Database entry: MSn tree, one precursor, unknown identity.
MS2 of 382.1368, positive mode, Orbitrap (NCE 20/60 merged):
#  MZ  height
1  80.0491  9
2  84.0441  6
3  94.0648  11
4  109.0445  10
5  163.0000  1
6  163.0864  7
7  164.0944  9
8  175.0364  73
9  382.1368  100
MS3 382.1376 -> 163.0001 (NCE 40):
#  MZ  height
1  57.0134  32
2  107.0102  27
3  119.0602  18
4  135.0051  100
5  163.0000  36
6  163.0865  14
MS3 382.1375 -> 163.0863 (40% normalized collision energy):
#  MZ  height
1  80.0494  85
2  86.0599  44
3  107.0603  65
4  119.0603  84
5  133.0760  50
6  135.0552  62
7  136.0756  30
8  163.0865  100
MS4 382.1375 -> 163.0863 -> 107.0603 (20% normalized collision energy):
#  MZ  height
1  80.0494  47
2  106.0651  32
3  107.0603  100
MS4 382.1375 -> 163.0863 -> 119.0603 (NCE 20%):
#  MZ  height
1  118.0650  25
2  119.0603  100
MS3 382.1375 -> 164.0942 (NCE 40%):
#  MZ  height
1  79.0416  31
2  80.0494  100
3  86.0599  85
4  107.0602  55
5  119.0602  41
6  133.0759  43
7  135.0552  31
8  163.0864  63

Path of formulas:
C18H19F3N3O3+ -(C9H8F3NO2)-> C9H11N2O+ -(C3H4O)-> C6H7N2+
C18H19F3N3O3+ -(C9H8F3NO2)-> C9H11N2O+ -(C2H4O)-> C7H7N2+
C18H19F3N3O3+ -(C9H7F3NO2)-> C9H12N2O+
{"adduct": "[M+H]+", "formula": "C18H18F3N3O3", "smiles": "O=C(NCc1ccc(OC(F)(F)F)cc1)c1cncc(N2CCOCC2)c1"}
